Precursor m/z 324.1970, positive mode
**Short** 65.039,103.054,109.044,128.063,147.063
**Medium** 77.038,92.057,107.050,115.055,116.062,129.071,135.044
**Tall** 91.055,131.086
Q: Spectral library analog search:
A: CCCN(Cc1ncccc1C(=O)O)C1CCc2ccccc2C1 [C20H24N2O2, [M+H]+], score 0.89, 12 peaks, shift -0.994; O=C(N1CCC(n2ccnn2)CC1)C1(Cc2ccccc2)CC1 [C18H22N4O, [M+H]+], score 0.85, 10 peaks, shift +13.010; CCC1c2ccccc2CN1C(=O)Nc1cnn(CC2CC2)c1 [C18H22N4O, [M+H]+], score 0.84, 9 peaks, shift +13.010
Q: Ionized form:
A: [M+H]+
Q: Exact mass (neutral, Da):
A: 323.1885
Q: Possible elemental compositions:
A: C12H27FN5O2P (+3.4 ppm), C21H25NO2 (+3.7 ppm), C18H29NO2S (-6.7 ppm), C16H25F4NO (+7.7 ppm), C14H22FN7O (+8.5 ppm); 20 CHNOPSFCl formulas within 10 ppm
Q: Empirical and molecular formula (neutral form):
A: C21H25NO2
Q: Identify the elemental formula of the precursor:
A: C21H26NO2+
Q: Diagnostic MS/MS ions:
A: 91.055 = benzyl/tropylium, 77.038 = phenyl
Q: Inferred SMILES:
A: CCCN(Cc1ccc(C(=O)O)cc1)C1CCc2ccccc2C1
Q: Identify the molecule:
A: 4-{[propyl(1,2,3,4-tetrahydronaphthalen-2-yl)amino]methyl}benzoic acid
Q: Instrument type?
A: Bruker timsTOF Pro 2
Q: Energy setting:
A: 60 eV
Q: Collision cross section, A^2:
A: 180.9
